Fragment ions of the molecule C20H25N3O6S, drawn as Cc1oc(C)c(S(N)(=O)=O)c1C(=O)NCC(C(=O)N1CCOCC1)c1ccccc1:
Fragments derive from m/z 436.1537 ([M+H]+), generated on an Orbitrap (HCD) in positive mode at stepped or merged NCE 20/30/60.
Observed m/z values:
202.017 ... 1.000 C7H8NO4S+ | 349.085 ... 0.571 C16H17N2O5S+ | 231.043 ... 0.311 C8H11N2O4S+ | 103.054 ... 0.285 C8H7+ | 220.028 ... 0.226 | 139.039 ... 0.171 | 120.081 ... 0.146 C8H10N+ | 110.060 ... 0.135 C6H8NO+
